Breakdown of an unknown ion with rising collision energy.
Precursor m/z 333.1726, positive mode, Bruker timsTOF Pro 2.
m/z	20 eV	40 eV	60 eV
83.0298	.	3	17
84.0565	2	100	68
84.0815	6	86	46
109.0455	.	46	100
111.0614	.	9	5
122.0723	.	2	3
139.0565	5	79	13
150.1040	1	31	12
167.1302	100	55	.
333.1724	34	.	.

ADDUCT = [M+H]+
FORMULA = C17H21FN4O2
SMILES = COc1ccc(F)cc1CC(=O)N1CCCCC1c1n[nH]c(C)n1
